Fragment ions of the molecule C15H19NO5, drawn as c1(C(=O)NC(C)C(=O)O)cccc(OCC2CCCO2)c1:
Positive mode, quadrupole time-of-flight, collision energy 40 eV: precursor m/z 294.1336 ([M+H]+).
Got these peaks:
m/z 121.029 intensidad 100 [C7H5O2+] / m/z 205.087 intensidad 31 [C12H13O3+] / m/z 93.035 intensidad 29 [C6H5O+] / m/z 85.066 intensidad 4 [C5H9O+] / m/z 133.066 intensidad 2 [C9H9O+]
